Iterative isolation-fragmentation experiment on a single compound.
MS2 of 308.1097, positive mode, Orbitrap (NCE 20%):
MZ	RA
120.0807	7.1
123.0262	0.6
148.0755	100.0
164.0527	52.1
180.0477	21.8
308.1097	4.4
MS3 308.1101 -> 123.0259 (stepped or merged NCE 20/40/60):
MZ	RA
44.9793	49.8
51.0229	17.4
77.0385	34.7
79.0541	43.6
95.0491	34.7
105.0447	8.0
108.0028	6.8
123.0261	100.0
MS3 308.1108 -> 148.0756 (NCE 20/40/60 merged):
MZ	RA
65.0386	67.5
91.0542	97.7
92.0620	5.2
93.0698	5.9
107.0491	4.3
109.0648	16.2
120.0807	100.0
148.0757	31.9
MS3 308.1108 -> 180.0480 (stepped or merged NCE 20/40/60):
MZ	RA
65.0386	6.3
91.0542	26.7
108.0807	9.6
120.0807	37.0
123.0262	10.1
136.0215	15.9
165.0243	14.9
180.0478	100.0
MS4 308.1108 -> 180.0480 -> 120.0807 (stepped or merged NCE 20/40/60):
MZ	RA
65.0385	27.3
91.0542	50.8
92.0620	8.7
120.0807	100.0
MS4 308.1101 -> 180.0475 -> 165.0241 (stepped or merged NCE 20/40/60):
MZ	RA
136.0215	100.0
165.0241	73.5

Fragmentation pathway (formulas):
C19H18NOS+ -(C10H8)-> C9H10NOS+ -(COS)-> C8H10N+
C19H18NOS+ -(C10H8)-> C9H10NOS+ -(CH3)-> C8H7NOS+
1. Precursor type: [M+H]+
2. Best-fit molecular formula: C19H17NOS
3. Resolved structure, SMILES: S=C(Oc1ccc2ccccc2c1)N(C)c1cccc(C)c1
4. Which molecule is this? tolnaftate
